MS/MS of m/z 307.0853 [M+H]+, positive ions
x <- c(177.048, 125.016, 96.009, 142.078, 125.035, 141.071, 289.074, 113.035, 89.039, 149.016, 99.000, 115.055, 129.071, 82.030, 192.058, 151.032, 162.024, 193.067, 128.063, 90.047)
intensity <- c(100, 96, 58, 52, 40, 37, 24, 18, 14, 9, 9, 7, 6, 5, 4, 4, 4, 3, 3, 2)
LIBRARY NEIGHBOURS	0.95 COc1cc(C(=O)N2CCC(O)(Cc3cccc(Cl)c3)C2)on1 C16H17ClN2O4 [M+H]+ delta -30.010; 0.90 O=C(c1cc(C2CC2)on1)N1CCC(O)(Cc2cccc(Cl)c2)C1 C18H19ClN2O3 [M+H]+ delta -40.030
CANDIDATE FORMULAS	C8H15ClN8OS (+0.7 ppm), C14H7FN8 (+0.8 ppm), C9H19FO8S (-1.4 ppm), C15H15ClN2O3 (+3.0 ppm), C13H11F5N2O (-3.7 ppm); 66 CHNOPSFCl formulas within 10 ppm
FORMULA	C15H15ClN2O3
SMILES	O=C(c1ccon1)N1CCC(O)(Cc2cccc(Cl)c2)C1
INSTRUMENT	Bruker timsTOF Pro 2
COLLISION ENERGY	20/40/60 eV combined
CCS	168.4
